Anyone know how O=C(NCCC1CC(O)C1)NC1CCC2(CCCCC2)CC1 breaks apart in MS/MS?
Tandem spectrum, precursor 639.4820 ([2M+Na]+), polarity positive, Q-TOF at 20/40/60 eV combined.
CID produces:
{"peak_mz": [116.1076,130.0655,153.0357,198.0922,331.2358],
 "intensity": [2,43,3,2,100]}
Collision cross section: 266.6
